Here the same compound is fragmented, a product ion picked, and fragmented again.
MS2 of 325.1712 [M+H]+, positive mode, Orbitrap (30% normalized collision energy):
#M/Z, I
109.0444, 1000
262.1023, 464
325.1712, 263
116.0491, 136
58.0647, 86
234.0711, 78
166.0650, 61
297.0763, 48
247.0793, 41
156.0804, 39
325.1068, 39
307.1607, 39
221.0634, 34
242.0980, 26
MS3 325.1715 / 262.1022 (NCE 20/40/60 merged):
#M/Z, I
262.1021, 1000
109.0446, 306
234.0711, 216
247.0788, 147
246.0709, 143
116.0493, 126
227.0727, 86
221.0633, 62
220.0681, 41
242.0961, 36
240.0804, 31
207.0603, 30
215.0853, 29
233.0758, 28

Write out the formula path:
C20H22FN2O+, minus C2H9NO gives C18H13FN+
1. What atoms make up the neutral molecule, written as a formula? C20H21FN2O
2. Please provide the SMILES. CN(C)CCCC1(c2ccc(F)cc2)OCc2cc(C#N)ccc21
3. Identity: Escitalopram
